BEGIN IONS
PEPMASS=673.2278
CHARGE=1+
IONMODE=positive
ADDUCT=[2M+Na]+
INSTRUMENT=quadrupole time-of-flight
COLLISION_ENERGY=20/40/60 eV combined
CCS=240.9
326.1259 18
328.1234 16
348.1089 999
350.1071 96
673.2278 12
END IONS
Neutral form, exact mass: 325.1193. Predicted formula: C15H20ClN3O3.
